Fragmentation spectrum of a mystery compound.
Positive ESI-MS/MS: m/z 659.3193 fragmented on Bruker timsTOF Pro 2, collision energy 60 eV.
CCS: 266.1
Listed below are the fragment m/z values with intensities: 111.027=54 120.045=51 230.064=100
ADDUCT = [2M+H]+
NEUTRAL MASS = 329.1562
PRECURSOR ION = C36H47N6O2S2+
FRAGMENTS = 230.064 C13H12NOS+; 120.045 C7H6NO+; 111.027 C6H7S+
FORMULA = C18H23N3OS
GROUPS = amide; tertiary amine; aniline nitrogen; benzene ring; piperazine; thiophene
SMILES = Cc1ccc(CNc2ccc(C(=O)N3CCN(C)CC3)cc2)s1
NAME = 4-(4-methylpiperazine-1-carbonyl)-N-[(5-methylthiophen-2-yl)methyl]aniline
